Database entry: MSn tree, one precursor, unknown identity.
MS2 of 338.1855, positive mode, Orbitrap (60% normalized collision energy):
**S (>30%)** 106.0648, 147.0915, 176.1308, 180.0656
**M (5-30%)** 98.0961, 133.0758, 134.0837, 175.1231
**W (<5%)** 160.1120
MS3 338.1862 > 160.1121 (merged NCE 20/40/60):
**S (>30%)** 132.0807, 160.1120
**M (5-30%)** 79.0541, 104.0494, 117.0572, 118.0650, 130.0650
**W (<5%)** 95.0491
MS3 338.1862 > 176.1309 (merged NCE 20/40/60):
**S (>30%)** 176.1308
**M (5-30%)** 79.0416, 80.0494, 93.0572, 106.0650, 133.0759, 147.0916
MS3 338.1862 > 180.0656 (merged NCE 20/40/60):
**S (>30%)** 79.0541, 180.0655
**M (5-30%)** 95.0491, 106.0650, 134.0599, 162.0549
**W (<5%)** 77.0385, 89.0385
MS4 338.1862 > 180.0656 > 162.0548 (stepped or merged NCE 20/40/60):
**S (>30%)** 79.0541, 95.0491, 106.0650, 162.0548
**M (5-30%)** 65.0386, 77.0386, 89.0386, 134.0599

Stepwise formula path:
C20H24N3O2+ -(C9H10N2O2)-> C11H14N+
C20H24N3O2+ -(C9H8NO2)-> C11H16N2+
- State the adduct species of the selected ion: [M+H]+
- Molecular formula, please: C20H23N3O2
- Structure, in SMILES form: O=C(c1ccc(C2CC2)[nH]c1=O)N1CCCCCC1c1ccncc1
